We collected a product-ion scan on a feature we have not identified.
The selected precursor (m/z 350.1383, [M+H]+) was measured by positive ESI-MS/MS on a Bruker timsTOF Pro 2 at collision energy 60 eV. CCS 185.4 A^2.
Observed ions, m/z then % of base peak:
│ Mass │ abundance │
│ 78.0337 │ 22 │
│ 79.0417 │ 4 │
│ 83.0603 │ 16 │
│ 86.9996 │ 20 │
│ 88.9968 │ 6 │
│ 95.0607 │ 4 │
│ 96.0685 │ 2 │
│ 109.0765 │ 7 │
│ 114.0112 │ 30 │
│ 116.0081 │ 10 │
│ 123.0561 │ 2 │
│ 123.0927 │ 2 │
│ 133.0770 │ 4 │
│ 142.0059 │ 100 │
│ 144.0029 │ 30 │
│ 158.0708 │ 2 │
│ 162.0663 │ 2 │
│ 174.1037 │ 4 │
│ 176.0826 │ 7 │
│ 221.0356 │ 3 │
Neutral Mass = 349.1306
Formula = C16H20ClN5O2
Rdbe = 9
Smiles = CN1C(=O)CCC(NC(=O)c2cc(Cl)cn2C)C1c1nccn1C
